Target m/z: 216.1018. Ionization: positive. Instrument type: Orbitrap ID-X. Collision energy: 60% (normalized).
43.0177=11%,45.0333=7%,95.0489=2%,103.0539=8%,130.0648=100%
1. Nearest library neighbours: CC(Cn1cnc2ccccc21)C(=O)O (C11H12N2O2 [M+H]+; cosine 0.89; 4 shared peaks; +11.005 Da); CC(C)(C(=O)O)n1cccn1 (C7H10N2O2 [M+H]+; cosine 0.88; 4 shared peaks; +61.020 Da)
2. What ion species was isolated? [M+H-H2O]+
3. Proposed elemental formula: C13H15NO3
4. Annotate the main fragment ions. 130.0648 C9H8N+, 45.0333 C2H5O+, 43.0177 C2H3O+
5. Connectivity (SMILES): C1CCC(C(=O)O)CN1C(=O)c1ccccc1
